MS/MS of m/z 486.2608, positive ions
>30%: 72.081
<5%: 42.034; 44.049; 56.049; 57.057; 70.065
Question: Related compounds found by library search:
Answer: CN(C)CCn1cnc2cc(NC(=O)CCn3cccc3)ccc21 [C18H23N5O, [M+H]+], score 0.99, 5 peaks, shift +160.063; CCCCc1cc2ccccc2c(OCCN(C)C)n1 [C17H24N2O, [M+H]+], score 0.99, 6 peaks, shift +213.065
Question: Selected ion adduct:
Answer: [M+H]+
Question: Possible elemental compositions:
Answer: C20H41Cl2N5O4 (-0.1 ppm), C19H41ClN5O5P (+0.3 ppm), C27H31N7O2 (-0.8 ppm), C17H40N7O5PS (-2.9 ppm), C21H35F4N3O5 (+4.6 ppm); 72 CHNOPSFCl formulas within 5 ppm
Question: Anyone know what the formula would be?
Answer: C27H31N7O2
Question: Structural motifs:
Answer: amide; methoxy; tertiary amine; aniline nitrogen; benzene ring; indole; pyrimidine
Question: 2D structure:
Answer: C=CC(=O)Nc1cc(Nc2nccc(-c3c[nH]c4ccccc34)n2)c(OC)cc1N(C)CCN(C)C
Question: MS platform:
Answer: Orbitrap ID-X
Question: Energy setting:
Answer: NCE 60
